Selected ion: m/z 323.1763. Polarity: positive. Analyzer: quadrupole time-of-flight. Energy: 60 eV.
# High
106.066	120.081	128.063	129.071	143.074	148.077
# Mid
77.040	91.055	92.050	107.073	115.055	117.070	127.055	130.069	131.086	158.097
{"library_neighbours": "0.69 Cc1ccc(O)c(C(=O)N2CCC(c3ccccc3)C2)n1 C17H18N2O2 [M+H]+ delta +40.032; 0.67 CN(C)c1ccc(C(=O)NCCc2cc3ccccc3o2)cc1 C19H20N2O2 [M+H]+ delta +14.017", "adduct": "[M+H]+", "candidate_formulas": "C11H24FN6O2P (+2.4 ppm), C20H22N2O2 (+2.8 ppm), C19H27ClO2 (-2.9 ppm), C10H20F2N8O2 (+4.0 ppm), C14H27ClN2O4 (+9.6 ppm); 28 CHNOPSFCl formulas within 10 ppm", "formula": "C20H22N2O2", "diagnostic_ions": "91.055 = benzyl/tropylium, 77.040 = phenyl", "smiles": "O=C(CCc1cncc(C)c1)N1CCC2(C1)OCc1ccccc12", "name": "3-(5-methylpyridin-3-yl)-1-{3H-spiro[2-benzofuran-1,3'-pyrrolidin]-1'-yl}propan-1-one"}
